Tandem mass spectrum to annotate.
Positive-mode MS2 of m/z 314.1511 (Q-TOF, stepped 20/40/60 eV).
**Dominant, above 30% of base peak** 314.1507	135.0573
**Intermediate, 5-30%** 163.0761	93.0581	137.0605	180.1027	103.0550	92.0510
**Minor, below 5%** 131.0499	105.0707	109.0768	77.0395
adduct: [M+H]+
diagnostic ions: 77.0395 = phenyl
formula: C17H19N3O3
smiles: COc1cccc2c1OCC(NC(=O)NCc1cccnc1)C2
